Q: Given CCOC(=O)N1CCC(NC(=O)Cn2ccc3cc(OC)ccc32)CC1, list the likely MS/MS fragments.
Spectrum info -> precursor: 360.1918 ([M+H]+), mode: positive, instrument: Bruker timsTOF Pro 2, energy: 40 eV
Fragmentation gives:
strong (over 30%): 160.076
medium (5 to 30%): 84.081, 117.058, 145.053
weak (up to 5%): 128.071, 188.071
